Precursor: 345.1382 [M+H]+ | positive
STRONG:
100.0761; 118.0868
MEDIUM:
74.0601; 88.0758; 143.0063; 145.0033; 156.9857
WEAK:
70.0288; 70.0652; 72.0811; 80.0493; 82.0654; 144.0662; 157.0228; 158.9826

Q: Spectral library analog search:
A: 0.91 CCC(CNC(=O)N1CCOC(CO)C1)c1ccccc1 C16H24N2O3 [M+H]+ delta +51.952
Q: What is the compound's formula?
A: C16H22ClFN2O3
Q: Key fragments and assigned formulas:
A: 118.0868 C5H12NO2+, 100.0761 C5H10NO+, 88.0758 C4H10NO+, 82.0654 C5H8N+, 74.0601 C3H8NO+, 70.0652 C4H8N+
Q: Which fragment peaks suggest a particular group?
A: 100.0761 = methylene-morpholinium
Q: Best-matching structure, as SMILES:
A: CC(C)(CNC(=O)N1CCOC(CO)C1)c1ccc(F)cc1Cl
Q: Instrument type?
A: Bruker timsTOF Pro 2
Q: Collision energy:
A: 40 eV
Q: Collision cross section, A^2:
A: 170.8
